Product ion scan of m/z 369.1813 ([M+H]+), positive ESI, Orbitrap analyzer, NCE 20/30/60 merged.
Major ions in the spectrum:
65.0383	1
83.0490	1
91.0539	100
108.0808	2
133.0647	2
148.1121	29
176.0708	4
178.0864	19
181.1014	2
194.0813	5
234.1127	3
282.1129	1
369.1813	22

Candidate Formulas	C21H24N2O4 (+1.1 ppm), C24H23F3 (-3.2 ppm), C19H29O5P (-3.4 ppm); 30 CHNOPSFCl formulas within 5 ppm
Formula	C21H24N2O4
Class	Organic oxygen compounds > Organooxygen compounds > Ethers
Smiles	CC1(C)OC(C(=O)NCc2ccccc2)C(C(=O)NCc2ccccc2)O1
